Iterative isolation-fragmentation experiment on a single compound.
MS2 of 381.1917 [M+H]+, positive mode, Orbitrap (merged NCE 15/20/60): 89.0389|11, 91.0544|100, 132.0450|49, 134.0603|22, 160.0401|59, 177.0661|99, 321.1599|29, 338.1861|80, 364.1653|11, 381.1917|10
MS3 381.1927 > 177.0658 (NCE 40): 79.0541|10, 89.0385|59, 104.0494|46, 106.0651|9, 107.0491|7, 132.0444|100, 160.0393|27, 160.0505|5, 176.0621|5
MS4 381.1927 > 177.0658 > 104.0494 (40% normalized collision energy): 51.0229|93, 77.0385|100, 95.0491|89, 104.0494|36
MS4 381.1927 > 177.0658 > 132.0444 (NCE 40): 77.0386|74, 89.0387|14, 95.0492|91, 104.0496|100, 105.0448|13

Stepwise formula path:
C21H25N4O3+ -(C12H16N2O)-> C9H9N2O2+ -(C2H3NO2)-> C7H6N+
C21H25N4O3+ -(C12H16N2O)-> C9H9N2O2+ -(CH3NO)-> C8H6NO+
1. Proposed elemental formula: C21H24N4O3
2. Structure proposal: c1cc(CNC(N)=O)ccc1C(=O)NCC1CC(=O)N(Cc2ccccc2)C1
